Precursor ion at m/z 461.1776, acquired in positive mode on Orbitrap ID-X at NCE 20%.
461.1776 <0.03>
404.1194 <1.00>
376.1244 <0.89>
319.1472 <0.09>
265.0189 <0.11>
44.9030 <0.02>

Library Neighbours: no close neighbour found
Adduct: [M+H]+
Neutral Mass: 460.1700
Formula: C23H29ClN4O2S
Fragments: 404.1194 C20H23ClN3O2S+; 376.1244 C19H23ClN3OS+; 319.1472 C17H23N2O2S+; 265.0189 C12H10ClN2OS+
Smiles: Cc1ncc(Cl)cc1NCc1ccc(C(=O)NC(CC2CCCC2)C(=O)NC2CC2)s1
